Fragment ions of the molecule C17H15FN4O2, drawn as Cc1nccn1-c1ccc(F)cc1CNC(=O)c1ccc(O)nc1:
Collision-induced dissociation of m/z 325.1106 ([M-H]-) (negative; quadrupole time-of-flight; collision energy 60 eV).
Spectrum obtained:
(94.0300,999) C5H4NO-;(81.0455,80) C4H5N2-;(135.0206,76) C6H3N2O2-
CCS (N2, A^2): 183.9
